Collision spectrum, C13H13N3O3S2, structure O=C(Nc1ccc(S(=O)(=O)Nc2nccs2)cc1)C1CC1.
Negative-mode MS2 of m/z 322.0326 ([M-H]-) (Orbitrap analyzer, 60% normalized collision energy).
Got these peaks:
65.0140	2
92.0500	10	C6H6N-
97.9939	18	C3H2N2S-
160.0762	100	C10H10NO-
176.0713	4
224.0382	9	C10H10NO3S-
